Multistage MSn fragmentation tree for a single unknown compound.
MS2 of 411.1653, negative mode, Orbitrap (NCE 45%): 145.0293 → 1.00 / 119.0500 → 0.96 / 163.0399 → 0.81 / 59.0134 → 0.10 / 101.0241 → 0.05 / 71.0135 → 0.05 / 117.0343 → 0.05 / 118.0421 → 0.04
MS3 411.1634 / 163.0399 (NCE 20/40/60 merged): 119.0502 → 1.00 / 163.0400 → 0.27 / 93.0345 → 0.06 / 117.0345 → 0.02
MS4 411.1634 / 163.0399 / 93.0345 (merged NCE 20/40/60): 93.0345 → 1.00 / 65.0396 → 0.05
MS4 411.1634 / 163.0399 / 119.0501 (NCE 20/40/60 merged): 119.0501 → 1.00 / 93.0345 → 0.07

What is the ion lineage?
C20H27O9-, minus C11H20O6 gives C9H7O3-, minus C3H2O2 gives C6H5O-
C20H27O9-, minus C11H20O6 gives C9H7O3-, minus CO2 gives C8H7O-
Determine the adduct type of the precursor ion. [M-H]-
What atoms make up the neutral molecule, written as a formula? C20H28O9
Which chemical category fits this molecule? Fatty Acyls / Fatty acyl glycosides
From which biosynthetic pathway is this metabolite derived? Shikimates and Phenylpropanoids / Phenylpropanoids (C6-C3) / Cinnamic acids and derivatives
Inferred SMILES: CC(CC(C)OC1OC(CO)C(O)C(O)C1O)OC(=O)C=Cc1ccc(O)cc1
Known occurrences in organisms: Vaccinium myrtillus
